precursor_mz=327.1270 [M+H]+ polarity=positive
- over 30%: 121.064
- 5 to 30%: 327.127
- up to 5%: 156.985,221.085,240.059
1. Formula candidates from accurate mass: C17H18N4OS (-1.3 ppm), C17H24ClO2P (-1.6 ppm), C18H24Cl2O (-2.1 ppm), C9H17ClF2N8O (+4.7 ppm); 26 CHNOPSFCl formulas within 5 ppm
2. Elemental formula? C17H18N4OS
3. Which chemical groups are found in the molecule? methoxy, thioether, benzene ring, pyrazole
4. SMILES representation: COc1ccc(CSc2ccc(-n3nc(C)cc3C)nn2)cc1
5. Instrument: Orbitrap ID-X
6. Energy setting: NCE 20%
